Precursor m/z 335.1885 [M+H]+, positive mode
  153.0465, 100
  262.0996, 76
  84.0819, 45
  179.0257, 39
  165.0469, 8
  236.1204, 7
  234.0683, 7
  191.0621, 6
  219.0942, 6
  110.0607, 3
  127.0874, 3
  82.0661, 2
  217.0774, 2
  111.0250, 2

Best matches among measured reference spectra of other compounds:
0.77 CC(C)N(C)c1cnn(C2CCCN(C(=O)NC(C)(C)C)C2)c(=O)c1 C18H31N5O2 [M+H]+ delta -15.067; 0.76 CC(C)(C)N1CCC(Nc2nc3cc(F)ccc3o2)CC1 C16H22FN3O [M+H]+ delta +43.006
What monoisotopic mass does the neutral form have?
334.1805
Formulas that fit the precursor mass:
C17H23FN4O2 (+2.2 ppm), C17H26N4OS (-4.5 ppm), C17H32ClO2P (-4.9 ppm), C18H32Cl2O (-5.4 ppm), C20H30S2 (+7.0 ppm); 32 CHNOPSFCl formulas within 10 ppm
What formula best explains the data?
C17H23FN4O2
Key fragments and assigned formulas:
262.0996 C13H13FN3O2+, 236.1204 C12H15FN3O+, 165.0469 C8H6FN2O+, 153.0465 C7H6FN2O+, 84.0819 C5H10N+
Precursor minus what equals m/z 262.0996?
C4H11N
Predicted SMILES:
C1(Nc2nc3cc(F)ccc3o2)CCN(C(=O)NC(C)(C)C)CC1
Instrument:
Bruker timsTOF Pro 2
Collision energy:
40 eV
CCS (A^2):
179.3
